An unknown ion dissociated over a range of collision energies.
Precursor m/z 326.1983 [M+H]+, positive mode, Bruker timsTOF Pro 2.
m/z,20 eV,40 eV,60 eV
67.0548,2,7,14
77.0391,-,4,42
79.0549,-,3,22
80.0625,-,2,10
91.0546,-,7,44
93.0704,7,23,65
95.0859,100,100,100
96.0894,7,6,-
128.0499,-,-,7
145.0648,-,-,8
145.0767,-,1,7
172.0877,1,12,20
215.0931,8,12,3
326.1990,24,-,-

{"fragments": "215.0931 C11H11N4O+; 172.0877 C10H10N3+; 95.0859 C7H11+; 93.0704 C7H9+; 91.0546 C7H7+; 79.0549 C6H7+; 77.0391 C6H5+; 67.0548 C5H7+", "formula": "C18H23N5O", "name": "3-(dicyclopropylmethyl)-1-{1-[3-(1H-1,2,4-triazol-1-yl)phenyl]ethyl}urea", "smiles": "CC(NC(=O)NC(C1CC1)C1CC1)c1cccc(-n2cncn2)c1"}
